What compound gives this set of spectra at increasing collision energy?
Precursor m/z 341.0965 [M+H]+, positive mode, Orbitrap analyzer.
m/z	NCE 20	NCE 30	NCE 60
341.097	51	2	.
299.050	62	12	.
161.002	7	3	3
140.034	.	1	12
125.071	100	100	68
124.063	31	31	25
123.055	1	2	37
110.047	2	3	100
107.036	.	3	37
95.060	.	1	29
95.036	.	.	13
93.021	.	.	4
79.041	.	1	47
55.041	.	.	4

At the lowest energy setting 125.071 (C6H9N2O+) is the base peak; at the highest, 110.047 (C5H6N2O+) is.
FORMULA	C15H17FN2O4S
SMILES	COc1ncccc1NS(=O)(=O)c1cc(F)ccc1OC(C)C
